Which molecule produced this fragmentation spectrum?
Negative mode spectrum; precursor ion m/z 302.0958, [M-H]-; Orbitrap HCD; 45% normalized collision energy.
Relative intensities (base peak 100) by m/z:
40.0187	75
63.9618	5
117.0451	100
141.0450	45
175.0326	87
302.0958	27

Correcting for [M-H]-, the parent compound comes out at 302.0958 + 1.0073 = 303.1031 Da.
Formula: C15H17N3O2S, -3.5 ppm, RDBE 9 (one of 21 candidates at 5 ppm).
Peak-by-peak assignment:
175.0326 C9H7N2S-, loss of C6H9NO2
40.0187 C2H2N-, loss of C13H14N2O2S
Observed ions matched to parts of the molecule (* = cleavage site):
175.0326 *c1csc(Nc2ccccc2)n1
Spectrum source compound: O=C(NCC1CCCO1)c1csc(Nc2ccccc2)n1, C15H17N3O2S.
